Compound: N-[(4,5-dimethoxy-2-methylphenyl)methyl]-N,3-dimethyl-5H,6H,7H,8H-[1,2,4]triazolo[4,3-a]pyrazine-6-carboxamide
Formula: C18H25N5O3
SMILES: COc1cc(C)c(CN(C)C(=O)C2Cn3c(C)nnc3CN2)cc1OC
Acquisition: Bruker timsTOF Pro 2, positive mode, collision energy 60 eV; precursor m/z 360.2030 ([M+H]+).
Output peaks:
# S (above 30% of base peak)
165.092	121.065
# M (5-30%)
107.049	149.060	105.070	120.057	150.068	91.055
Collision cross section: 177.1
